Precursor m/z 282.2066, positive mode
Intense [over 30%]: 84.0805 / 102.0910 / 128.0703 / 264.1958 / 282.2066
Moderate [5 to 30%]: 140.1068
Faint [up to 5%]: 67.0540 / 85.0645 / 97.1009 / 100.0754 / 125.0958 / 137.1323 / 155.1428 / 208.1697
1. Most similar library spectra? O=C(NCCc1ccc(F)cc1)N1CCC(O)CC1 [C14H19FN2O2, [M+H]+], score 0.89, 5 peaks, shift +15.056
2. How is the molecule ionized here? [M+H]+
3. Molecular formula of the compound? C16H27NO3
4. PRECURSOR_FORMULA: C16H28NO3+
5. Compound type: Organoheterocyclic compounds > Pyrrolidines > N-acylpyrrolidines
6. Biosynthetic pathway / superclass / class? Alkaloids; Ornithine alkaloids
7. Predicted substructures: amide, ketone, alcohol, pyrrolidine
8. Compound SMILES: CC=CCCCCC(=O)C(C)C(=O)N1CCCC1CO
9. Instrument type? Orbitrap ID-X
10. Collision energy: NCE 20
